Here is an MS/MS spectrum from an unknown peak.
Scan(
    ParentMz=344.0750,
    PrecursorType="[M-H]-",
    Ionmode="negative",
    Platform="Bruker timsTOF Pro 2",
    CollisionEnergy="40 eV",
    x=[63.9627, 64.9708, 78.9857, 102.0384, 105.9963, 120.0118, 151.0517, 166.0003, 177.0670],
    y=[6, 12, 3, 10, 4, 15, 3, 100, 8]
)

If [M-H]- is correct, the neutral compound is 344.0750 + 1.0073 = 345.0823 Da.
Within 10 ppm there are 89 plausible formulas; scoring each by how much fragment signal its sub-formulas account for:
C11H13F2N7O2S +0.9 ppm, 100%
C13H19N3O4S2 +1.7 ppm, 100%
C8H14F3N7O3S -2.4 ppm, 100%
C11H24NO5PS2 -3.1 ppm, 100%
C12H24ClNO4S2 -3.6 ppm, 100%
Result: C13H19N3O4S2 (+1.7 ppm, RDBE 6). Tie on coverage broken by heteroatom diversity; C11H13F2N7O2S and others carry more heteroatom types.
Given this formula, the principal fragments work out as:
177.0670 C9H9N2O2-, loss of C4H9NO2S2
166.0003 C4H8NO2S2-, loss of C9H10N2O2
151.0517 C7H7N2O2-, loss of C6H11NO2S2
120.0118 C3H6NO2S-, loss of C10H12N2O2S
105.9963 C2H4NO2S-, loss of C11H14N2O2S
102.0384 C4H8NS-, loss of C9H10N2O4S
64.9708 HO2S-, loss of C13H17N3O2S
63.9627 O2S-, loss of C13H18N3O2S
Each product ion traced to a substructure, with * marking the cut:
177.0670 *CCNC(=O)c1ccc(OC)nc1
166.0003 *S(=O)(=O)N1CCSCC1
151.0517 *NC(=O)c1ccc(OC)nc1
105.9963 *NCCS(*)(=O)=O
Our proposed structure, COc1ccc(C(=O)NCCS(=O)(=O)N2CCSCC2)cn1, matches the formula C13H19N3O4S2.
